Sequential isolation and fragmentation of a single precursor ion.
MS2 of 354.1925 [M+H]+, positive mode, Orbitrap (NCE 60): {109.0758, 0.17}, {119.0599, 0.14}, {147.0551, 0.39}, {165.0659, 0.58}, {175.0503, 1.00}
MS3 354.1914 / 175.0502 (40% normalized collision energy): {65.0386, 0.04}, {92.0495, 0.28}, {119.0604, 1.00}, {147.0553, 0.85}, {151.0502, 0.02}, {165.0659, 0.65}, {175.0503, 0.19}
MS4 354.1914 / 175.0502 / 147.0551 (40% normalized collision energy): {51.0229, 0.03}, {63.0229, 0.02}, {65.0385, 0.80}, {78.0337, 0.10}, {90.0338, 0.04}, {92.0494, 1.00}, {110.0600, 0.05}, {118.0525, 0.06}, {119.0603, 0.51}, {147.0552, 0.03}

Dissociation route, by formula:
C19H24N5O2+, minus C10H17N3 gives C9H7N2O2+, minus CO gives C8H7N2O+
Question: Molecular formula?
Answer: C19H23N5O2
Question: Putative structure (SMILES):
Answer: CCn1cc(C2CCN(C(=O)c3ccc4[nH]c(=O)n(C)c4c3)CC2)cn1
